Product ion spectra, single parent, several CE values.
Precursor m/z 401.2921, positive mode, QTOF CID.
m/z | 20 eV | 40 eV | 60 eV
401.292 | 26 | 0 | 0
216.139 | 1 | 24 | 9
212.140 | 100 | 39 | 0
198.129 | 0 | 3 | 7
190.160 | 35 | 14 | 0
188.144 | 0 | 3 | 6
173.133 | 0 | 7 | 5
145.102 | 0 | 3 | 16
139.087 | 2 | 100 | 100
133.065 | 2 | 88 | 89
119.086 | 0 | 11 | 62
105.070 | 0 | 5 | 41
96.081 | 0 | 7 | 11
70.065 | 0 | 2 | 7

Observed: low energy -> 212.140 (C10H18N3O2+) base peak; high energy -> 139.087 (C7H11N2O+) base peak.
Question: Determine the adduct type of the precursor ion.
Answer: [M+H]+
Question: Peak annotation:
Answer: 216.139 C14H18NO+, 212.140 C10H18N3O2+, 190.160 C13H20N+, 145.102 C11H13+, 139.087 C7H11N2O+, 119.086 C9H11+, 105.070 C8H9+, 96.081 C6H10N+
Question: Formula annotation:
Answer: C23H36N4O2
Question: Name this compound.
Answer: N-{1-[(dimethylcarbamoyl)methyl]piperidin-4-yl}-2-(2,3-dimethylphenyl)piperidine-1-carboxamide
Question: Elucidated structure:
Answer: C1(NC(=O)N2CCCCC2c2cccc(C)c2C)CCN(CC(=O)N(C)C)CC1
